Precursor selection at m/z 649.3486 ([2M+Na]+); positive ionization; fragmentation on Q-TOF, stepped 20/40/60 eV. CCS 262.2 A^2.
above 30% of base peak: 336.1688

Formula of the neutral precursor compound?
C18H23N3O2
Product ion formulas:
336.1688 C18H23N3NaO2+
How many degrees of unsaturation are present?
9
